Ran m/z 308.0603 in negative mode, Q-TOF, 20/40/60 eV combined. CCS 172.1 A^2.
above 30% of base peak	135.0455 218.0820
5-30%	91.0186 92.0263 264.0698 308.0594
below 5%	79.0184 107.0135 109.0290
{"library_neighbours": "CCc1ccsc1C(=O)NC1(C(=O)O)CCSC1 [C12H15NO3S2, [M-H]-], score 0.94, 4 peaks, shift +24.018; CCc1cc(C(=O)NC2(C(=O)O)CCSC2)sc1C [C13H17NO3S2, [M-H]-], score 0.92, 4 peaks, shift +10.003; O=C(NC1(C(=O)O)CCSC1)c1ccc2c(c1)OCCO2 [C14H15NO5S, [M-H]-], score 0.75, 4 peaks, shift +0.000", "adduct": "[M-H]-", "formula": "C14H15NO5S", "smiles": "O=C(NC1(C(=O)O)CCSC1)c1cccc2c1OCCO2"}
